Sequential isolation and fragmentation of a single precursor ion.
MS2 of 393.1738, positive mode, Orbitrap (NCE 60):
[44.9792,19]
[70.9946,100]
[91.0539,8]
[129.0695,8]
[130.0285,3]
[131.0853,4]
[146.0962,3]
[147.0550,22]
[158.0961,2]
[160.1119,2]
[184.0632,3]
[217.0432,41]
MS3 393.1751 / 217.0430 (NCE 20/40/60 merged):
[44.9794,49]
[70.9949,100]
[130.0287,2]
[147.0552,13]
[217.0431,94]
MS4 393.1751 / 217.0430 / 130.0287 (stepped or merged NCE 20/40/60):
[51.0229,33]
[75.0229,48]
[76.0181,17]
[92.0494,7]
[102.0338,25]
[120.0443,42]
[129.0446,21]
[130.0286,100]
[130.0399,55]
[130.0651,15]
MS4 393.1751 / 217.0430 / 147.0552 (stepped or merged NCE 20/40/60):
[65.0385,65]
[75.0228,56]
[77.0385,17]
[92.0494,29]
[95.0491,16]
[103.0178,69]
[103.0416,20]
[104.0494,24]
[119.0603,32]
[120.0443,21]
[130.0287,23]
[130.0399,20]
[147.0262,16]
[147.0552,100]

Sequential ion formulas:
C22H25N4OS+, minus C11H16N2 gives C11H9N2OS+
Adduct: [M+H]+
Formula: C22H24N4OS
Smiles: NCC1CN(Cc2csc(-c3ccc(C(N)=O)cc3)n2)CC1c1ccccc1
